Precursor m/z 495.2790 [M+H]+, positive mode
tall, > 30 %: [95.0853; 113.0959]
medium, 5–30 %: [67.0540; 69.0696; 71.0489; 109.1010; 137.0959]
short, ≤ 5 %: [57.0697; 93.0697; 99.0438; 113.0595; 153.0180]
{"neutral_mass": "494.2727", "formula": "C23H42O11", "diagnostic_ions": "57.0697 = butyl cation", "class": "Organic oxygen compounds > Organooxygen compounds > Carbohydrates and carbohydrate conjugates", "smiles": "CCC(C)C(CC(O)CC(=O)O)OC(=O)CC(O)CC(OC1OC(CO)C(O)C1O)C(C)CC", "instrument": "Orbitrap ID-X", "collision_energy": "NCE 60"}
